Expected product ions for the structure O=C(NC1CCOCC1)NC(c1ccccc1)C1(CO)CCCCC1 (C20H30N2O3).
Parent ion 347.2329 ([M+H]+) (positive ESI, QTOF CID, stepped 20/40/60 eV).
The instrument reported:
91.055 44 C7H7+
102.092 67 C5H12NO+
117.070 100 C9H9+
129.070 29 C10H9+
143.086 31 C11H11+
145.098 93 C6H13N2O2+
185.133 44 C14H17+
347.234 18 C20H31N2O3+
